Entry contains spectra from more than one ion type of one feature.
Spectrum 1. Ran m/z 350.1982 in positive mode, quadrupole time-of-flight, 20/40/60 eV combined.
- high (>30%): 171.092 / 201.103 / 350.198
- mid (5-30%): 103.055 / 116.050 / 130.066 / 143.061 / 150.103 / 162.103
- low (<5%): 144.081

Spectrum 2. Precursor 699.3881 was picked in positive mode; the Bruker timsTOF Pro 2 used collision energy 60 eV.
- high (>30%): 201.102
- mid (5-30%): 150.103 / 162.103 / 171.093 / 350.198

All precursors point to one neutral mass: 349.1909 from 350.1982 as [M+H]+; 349.1904 from 699.3881 as [2M+H]+.
Q: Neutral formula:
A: C20H23N5O
Q: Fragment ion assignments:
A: from the [M+H]+ precursor, 201.103 C12H13N2O+, 171.092 C11H11N2+, 162.103 C9H12N3+, 150.103 C8H12N3+, 116.050 C8H6N+
Q: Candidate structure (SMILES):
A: N#Cc1cccc(C2CN(Cc3nnc(C4CC4)n3C3CC3)CCO2)c1
